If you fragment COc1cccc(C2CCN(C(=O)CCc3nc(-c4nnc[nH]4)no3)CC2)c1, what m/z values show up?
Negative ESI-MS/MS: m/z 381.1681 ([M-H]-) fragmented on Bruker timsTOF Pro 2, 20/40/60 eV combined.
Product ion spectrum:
TALL (30-100%): 108.032 [C3H2N5-]. MEDIUM (5-30%): 148.015 / 162.042 [C6H4N5O-] / 190.037 [C7H4N5O2-] / 381.169 [C19H21N6O3-]. SHORT (0-5%): 80.025.
